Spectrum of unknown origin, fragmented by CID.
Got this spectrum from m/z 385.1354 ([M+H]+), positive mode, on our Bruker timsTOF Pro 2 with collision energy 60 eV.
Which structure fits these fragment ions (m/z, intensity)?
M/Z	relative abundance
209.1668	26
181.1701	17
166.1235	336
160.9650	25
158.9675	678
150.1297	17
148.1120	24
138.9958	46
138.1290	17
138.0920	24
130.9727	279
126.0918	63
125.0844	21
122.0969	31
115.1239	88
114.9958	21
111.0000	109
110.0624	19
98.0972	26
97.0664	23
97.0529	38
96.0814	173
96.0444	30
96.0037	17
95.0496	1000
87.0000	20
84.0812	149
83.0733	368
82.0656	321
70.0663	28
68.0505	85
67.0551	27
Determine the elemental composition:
C18H25ClN2O3S
Structural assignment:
CNCC1CCN(C(=O)C2(S(=O)(=O)c3ccc(Cl)cc3)CCCC2)C1
